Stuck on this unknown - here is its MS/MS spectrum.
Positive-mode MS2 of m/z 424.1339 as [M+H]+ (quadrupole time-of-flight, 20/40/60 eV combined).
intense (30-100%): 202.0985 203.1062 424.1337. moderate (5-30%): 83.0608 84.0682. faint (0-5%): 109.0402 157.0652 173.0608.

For [M+H]+ the neutral molecule weighs 424.1339 - 1.0073 = 423.1266.
Even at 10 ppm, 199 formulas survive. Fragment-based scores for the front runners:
C23H17N7S 0.0 ppm, 100%
C17H16F3N7O3 -0.1 ppm, 100%
C14H21Cl2F2N9 +0.3 ppm, 100%
C22H21N3O4S +3.2 ppm, 100%
Fragments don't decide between C22H21N3O4S and C23H17N7S here. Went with C22H21N3O4S (+3.2 ppm, RDBE 14).
Which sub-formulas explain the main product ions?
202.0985 C11H12N3O+, loss of C11H10O3S
84.0682 C4H8N2+, loss of C18H14NO4S
83.0608 C4H7N2+, loss of C18H15NO4S
Give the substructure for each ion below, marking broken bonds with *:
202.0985 *Nc1c(C)n(C)n(-c2ccccc2)c1=O
Confirmed: c1(-n2c(=O)c(NS(=O)(=O)c3ccc(OC)c4ccccc34)c(C)n2C)ccccc1 (C22H21N3O4S).
